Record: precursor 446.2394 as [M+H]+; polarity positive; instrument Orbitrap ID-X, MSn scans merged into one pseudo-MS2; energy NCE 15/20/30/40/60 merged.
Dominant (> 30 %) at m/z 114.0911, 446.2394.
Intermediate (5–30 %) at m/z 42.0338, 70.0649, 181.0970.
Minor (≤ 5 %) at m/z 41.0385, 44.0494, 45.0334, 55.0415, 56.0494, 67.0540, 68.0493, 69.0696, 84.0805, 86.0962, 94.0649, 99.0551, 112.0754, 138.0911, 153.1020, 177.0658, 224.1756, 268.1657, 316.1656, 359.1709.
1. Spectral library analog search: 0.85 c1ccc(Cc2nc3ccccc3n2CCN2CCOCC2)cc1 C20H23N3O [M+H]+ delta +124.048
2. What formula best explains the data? C22H31N5O5
3. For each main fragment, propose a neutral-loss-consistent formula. 224.1756 C12H22N3O+, 181.0970 C9H13N2O2+, 114.0911 C6H12NO+, 84.0805 C5H10N+, 70.0649 C4H8N+, 67.0540 C5H7+, 42.0338 C2H4N+
4. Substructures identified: amide; methoxy; tertiary amine; benzene ring; piperidine; morpholine
5. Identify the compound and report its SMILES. COc1ccc(-c2noc(N3CCC(C(=O)NCCN4CCOCC4)CC3)n2)cc1OC
6. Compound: 1-[3-(3,4-DIMETHOXYPHENYL)-1,2,4-OXADIAZOL-5-YL]-N-[2-(MORPHOLIN-4-YL)ETHYL]PIPERIDINE-4-CARBOXAMIDE
